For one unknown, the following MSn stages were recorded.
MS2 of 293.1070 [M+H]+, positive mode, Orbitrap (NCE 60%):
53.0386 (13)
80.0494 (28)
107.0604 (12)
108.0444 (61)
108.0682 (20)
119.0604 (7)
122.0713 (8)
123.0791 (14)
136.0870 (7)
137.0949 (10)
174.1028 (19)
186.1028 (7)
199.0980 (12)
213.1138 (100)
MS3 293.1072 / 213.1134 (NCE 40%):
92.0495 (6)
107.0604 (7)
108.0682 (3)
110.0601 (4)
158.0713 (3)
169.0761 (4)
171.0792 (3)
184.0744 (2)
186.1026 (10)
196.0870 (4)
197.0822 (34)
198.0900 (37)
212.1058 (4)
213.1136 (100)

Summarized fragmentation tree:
C13H17N4O2S+, minus CH4O2S gives C12H13N4+
Q: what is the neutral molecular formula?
C13H16N4O2S
Putative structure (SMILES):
CCc1cc(NCc2ccc(S(C)(=O)=O)nc2)ncn1
